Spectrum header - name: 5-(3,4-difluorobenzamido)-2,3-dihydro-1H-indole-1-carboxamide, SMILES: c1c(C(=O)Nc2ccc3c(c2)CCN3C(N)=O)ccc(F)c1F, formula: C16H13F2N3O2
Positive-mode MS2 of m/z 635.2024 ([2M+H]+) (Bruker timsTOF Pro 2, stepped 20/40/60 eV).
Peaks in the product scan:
'318.105','100' [C16H14F2N3O2+]
'275.099','18' [C15H13F2N2O+]
'273.084','17' [C15H11F2N2O+]
CCS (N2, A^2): 242.8
